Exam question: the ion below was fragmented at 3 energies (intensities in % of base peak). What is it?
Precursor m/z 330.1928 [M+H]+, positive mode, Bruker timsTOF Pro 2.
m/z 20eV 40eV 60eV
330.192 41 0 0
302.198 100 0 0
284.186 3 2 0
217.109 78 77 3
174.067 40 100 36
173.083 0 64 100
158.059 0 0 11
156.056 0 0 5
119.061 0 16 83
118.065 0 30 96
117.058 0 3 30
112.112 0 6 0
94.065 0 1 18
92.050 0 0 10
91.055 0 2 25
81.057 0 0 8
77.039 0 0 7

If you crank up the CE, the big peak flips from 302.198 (C16H24N5O+) to 173.083 (C9H9N4+).
What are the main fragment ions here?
302.198 C16H24N5O+, 217.109 C11H13N4O+, 174.067 C9H8N3O+, 173.083 C9H9N4+, 119.061 C7H7N2+, 94.065 C6H8N+
Empirical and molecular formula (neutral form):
C17H23N5O2
Compound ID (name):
4-[5-(1-methyl-1H-pyrrol-3-yl)-1H-pyrazole-3-carbonyl]-3-(2-methylpropyl)piperazin-2-one
Compound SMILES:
n1[nH]c(-c2ccn(C)c2)cc1C(=O)N1CCNC(=O)C1CC(C)C
